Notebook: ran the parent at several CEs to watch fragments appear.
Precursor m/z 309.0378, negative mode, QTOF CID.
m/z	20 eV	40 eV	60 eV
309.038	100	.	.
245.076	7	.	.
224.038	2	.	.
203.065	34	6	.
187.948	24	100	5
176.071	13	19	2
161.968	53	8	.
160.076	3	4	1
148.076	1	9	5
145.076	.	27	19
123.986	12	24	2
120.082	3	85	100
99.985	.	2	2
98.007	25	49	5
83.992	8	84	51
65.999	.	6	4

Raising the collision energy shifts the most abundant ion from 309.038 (C13H13N2O3S2-) to 120.082 (C8H10N-).
adduct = [M-H]-
fragments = 187.948 C5H2NO3S2-, 161.968 C4H4NO2S2-, 120.082 C8H10N-, 83.992 C3H2NS-
formula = C13H14N2O3S2
smiles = c1c(C)cc(NC(=O)CS(=O)(=O)c2nccs2)cc1C
name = N-(3,5-dimethylphenyl)-2-(1,3-thiazole-2-sulfonyl)acetamide
